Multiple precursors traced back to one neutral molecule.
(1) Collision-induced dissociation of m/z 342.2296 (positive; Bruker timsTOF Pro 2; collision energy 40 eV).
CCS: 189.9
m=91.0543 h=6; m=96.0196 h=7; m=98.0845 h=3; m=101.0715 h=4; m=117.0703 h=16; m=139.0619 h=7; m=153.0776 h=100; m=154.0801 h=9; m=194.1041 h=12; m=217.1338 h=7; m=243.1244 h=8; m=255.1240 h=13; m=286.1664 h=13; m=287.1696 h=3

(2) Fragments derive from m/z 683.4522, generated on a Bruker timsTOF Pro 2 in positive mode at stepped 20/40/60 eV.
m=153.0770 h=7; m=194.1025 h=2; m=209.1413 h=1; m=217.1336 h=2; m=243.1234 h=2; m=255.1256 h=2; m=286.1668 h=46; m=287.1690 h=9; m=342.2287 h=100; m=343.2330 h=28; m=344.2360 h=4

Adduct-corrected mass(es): 341.2223 from 342.2296 as [M+H]+, 341.2225 from 683.4522 as [2M+H]+.
Anyone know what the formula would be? C19H27N5O. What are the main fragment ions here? from the [2M+H]+ precursor, 342.2287 C19H28N5O+, 286.1668 C15H20N5O+, 153.0770 C6H9N4O+. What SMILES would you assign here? CC(C)(C)n1cnc(C(=O)N2CCN(C)C(Cc3ccccc3)C2)n1.
